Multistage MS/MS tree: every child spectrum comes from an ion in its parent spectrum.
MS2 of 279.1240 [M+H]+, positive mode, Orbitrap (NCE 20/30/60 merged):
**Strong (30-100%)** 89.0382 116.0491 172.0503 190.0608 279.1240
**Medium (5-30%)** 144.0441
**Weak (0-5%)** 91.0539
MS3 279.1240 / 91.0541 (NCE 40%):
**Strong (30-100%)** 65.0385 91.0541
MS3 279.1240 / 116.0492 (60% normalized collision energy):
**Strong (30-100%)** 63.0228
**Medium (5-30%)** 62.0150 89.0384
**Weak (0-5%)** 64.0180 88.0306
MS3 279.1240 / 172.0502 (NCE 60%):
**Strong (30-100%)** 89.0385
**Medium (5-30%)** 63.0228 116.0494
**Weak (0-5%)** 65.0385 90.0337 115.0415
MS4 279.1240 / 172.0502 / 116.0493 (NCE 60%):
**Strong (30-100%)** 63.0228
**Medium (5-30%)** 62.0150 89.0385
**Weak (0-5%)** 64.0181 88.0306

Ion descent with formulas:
C16H15N4O+, minus C9H8N4O gives C7H7+
C16H15N4O+, minus C8H9N3O gives C8H6N+
C16H15N4O+, minus C7H9N gives C9H6N3O+, minus CN2O gives C8H6N+
formula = C16H14N4O
smiles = O=C(NCc1ccccc1)c1cc(-c2ccncc2)n[nH]1
